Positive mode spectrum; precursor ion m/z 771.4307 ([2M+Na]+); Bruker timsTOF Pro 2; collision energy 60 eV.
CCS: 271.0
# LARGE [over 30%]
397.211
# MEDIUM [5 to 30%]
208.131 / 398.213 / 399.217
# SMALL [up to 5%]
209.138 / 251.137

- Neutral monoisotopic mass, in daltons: 374.2206
- what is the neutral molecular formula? C21H30N2O4
- Rings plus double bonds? 8
- Which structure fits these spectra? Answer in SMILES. CCOC1CC(O)C12CCN(C(=O)NC1COc3c1ccc(C)c3C)CC2
